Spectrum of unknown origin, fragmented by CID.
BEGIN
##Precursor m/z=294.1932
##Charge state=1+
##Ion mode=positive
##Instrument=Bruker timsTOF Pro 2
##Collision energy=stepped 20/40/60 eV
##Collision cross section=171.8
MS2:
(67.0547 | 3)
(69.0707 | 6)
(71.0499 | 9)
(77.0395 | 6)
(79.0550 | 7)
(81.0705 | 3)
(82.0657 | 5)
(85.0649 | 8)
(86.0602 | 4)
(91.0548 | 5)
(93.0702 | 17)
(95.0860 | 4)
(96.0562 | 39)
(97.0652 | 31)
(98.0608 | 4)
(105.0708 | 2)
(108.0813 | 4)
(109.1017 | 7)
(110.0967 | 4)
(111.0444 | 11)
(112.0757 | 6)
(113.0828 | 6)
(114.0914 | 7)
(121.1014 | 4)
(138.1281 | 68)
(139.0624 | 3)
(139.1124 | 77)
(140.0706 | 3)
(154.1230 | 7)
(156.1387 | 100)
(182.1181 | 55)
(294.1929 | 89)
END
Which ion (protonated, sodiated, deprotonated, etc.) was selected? [M+H]+. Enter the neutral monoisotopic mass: 293.1852. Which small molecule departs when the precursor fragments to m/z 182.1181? C4H8N4. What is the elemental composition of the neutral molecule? C14H23N5O2. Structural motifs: urea. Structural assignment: Cn1ncc(CNC(=O)N2CC(C)(C)C2C2CCCO2)n1. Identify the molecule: 3,3-dimethyl-N-[(2-methyl-2H-1,2,3-triazol-4-yl)methyl]-2-(oxolan-2-yl)azetidine-1-carboxamide.
